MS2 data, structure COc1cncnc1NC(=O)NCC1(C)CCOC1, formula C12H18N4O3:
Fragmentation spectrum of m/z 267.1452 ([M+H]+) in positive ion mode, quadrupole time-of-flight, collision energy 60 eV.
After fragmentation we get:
79.030  5 <C4H3N2+>,
80.049  3 <C5H6N+>,
83.048  46 <C5H7O+>,
84.034  2,
94.040  2 <C4H4N3+>,
111.043  100 <C6H7O2+>,
126.067  13 <C5H8N3O+>
